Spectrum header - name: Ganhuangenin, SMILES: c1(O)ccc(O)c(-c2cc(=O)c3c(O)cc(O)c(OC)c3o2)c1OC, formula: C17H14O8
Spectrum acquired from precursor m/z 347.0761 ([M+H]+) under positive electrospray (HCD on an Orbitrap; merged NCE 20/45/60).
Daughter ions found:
347.076=100 314.042=33 332.053=23 289.034=18 150.031=14 317.029=14 169.013=14 286.047=6 181.013=3 194.021=3 261.039=3 183.029=2
